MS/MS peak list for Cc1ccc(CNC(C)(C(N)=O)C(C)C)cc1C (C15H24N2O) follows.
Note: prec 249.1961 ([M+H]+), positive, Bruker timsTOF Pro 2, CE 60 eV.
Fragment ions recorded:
+++ above 30% of base peak: 77.038 [C6H5+]; 91.054 [C7H7+]; 104.062 [C8H8+]; 119.086 [C9H11+]
++ 5-30%: 65.039 [C5H5+]; 79.055 [C6H7+]; 93.070 [C7H9+]; 103.054 [C8H7+]; 115.054 [C9H7+]; 117.070 [C9H9+]
+ below 5%: 102.047 [C8H6+]
Collision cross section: 163.4
